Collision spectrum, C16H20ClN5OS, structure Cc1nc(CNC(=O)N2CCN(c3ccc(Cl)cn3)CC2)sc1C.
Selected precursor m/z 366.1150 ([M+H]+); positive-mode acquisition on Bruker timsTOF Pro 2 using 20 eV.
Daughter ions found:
(126.0376, 19) (C6H8NS+); (155.0370, 2) (C7H8ClN2+); (169.0435, 100) (C7H9N2OS+); (198.0798, 55) (C9H13ClN3+); (366.1153, 7) (C16H21ClN5OS+)
